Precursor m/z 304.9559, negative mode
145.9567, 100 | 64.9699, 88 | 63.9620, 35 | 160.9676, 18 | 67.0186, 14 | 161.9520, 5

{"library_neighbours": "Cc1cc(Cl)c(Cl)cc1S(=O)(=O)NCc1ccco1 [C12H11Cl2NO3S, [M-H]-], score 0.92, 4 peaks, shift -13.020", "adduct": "[M-H]-", "formula": "C10H8Cl2N2O3S", "smiles": "O=S(=O)(NCc1ccco1)c1cnc(Cl)c(Cl)c1", "instrument": "Orbitrap ID-X", "collision_energy": "60% (normalized)"}
